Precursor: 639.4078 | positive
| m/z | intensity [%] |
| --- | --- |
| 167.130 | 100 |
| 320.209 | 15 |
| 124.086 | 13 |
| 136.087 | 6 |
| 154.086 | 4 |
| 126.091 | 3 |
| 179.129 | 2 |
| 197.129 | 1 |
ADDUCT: [2M+H]+
FORMULA: C16H25N5O2
SMILES: CN(Cc1nnc(C2CC2)n1C)C(=O)C12CNCC1CCOC2
INSTRUMENT: Bruker timsTOF Pro 2
COLLISION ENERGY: 60 eV
CCS: 246.8
